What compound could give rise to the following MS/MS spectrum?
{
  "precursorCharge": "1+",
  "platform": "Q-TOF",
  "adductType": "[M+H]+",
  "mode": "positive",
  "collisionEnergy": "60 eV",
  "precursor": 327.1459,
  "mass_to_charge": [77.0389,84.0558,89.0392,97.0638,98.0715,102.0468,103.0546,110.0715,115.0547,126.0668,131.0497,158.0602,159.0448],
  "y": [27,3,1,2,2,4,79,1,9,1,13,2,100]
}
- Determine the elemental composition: C17H18N4O3
- Deduced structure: Cc1c(C(=O)N2CCOC(c3nncn3C)C2)oc2ccccc12
